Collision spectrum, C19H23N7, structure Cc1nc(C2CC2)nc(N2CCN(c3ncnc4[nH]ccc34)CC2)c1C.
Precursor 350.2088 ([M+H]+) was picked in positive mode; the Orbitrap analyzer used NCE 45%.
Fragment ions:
strong (above 30% of base peak): 187.0978 [C10H11N4+] / 190.1338 [C11H16N3+]
medium (5-30%): 161.0820 [C8H9N4+] / 164.1182 [C9H14N3+]
weak (below 5%): 44.0494 [C2H6N+] / 176.1182 [C10H14N3+] / 350.2087 [C19H24N7+]
